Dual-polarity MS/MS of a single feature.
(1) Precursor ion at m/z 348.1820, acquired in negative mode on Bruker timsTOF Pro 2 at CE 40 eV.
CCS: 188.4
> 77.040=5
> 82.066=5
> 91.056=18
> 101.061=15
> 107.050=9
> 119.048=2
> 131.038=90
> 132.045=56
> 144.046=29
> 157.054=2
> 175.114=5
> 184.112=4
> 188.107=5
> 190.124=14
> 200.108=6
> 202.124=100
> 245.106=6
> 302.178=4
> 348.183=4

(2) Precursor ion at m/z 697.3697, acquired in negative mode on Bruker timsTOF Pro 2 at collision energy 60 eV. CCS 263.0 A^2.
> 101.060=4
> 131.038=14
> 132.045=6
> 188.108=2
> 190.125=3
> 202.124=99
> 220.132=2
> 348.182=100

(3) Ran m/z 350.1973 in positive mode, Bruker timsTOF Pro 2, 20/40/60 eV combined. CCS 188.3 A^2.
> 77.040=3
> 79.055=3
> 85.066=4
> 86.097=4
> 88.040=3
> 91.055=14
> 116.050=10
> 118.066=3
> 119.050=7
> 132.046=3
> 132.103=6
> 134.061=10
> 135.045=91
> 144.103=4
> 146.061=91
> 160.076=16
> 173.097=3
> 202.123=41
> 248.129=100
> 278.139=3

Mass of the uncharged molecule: 349.1893 from 348.1820 as [M-H]-; 349.1885 from 697.3697 as [2M-H]-; 349.1900 from 350.1973 as [M+H]+.
1. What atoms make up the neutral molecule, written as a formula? C19H27NO5
2. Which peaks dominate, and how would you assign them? from the [2M-H]- precursor, 348.182 C19H26NO5-, 202.124 C13H16NO-, 132.045 C8H6NO-, 131.038 C8H5NO-, 101.060 C5H9O2-
3. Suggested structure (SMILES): CC(C)CC(NC(=O)c1ccccc1COC1CCOCC1)C(=O)O
